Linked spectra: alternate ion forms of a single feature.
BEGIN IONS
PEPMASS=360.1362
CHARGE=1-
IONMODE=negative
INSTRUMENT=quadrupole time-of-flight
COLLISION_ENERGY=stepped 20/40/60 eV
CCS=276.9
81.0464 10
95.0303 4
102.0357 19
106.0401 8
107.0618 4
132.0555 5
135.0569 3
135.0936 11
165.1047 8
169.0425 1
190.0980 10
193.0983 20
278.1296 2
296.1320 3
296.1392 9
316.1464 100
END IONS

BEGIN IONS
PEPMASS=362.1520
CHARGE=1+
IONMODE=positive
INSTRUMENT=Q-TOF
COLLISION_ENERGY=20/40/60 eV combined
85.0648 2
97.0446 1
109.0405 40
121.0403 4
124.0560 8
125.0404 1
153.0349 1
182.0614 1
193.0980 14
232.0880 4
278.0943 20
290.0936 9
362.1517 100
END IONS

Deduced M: 361.1435 from 360.1362 as [M-H]-, 361.1447 from 362.1520 as [M+H]+.
Composition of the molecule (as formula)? C18H20FN3O4. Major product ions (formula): from the [M+H]+ precursor, 290.0936 C14H13FN3O3+, 278.0943 C13H13FN3O3+, 232.0880 C12H11FN3O+, 124.0560 C7H7FN+. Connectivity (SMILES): Cc1c(C(=O)NC(C(=O)O)c2ccccc2F)cnn1C1CCOCC1.
